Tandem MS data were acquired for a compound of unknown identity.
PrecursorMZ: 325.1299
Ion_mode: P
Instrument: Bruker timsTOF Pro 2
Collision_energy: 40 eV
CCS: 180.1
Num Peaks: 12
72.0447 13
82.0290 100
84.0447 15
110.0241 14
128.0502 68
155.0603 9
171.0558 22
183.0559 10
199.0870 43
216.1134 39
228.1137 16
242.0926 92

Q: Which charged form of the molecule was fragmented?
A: [M+H]+
Q: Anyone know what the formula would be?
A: C17H16N4O3
Q: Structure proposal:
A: CCNC(=O)c1cc(NC(=O)c2cc(C)no2)nc2ccccc12
